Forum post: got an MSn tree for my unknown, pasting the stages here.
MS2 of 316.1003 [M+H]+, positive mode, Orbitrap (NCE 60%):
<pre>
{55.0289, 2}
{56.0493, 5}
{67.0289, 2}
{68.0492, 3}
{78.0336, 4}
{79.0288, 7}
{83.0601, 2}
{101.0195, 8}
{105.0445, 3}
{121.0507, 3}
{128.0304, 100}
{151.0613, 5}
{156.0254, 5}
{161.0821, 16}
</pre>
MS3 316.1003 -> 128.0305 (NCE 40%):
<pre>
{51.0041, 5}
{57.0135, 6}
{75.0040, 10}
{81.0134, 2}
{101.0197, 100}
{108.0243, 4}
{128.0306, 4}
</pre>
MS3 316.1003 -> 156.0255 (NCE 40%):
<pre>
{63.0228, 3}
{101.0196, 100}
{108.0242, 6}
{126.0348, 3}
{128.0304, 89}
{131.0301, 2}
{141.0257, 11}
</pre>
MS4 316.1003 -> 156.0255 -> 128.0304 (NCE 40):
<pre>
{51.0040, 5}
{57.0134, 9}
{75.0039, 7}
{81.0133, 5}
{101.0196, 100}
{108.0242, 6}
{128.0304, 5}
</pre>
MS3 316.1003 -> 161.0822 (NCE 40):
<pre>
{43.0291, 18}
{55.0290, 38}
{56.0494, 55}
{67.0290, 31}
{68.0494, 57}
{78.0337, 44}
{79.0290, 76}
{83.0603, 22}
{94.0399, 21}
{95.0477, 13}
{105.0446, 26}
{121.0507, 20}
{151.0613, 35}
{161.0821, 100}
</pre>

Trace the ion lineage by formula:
C15H12F2N5O+ -(C9H8N4O)-> C6H4F2N+
C15H12F2N5O+ -(C8H8N4)-> C7H4F2NO+ -(CO)-> C6H4F2N+
C15H12F2N5O+ -(C7H3F2NO)-> C8H9N4+
Anyone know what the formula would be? C15H11F2N5O. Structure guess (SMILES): O=C(Nc1ccc(F)c(F)c1)c1ccc2nnc(C3CC3)n2n1.
